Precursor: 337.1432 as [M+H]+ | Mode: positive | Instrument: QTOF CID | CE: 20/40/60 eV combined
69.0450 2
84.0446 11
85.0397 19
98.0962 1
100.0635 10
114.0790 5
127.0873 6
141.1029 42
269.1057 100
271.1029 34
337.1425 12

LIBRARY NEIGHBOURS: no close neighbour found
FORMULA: C16H21ClN4O2
FRAGMENTS: 269.1057 C13H18ClN2O2+, 141.1029 C7H13N2O+, 100.0635 C4H8N2O+, 85.0397 C3H5N2O+, 84.0446 C4H6NO+
SMILES: CC(Cn1ccnc1)NC(=O)NCC(C)Oc1ccccc1Cl
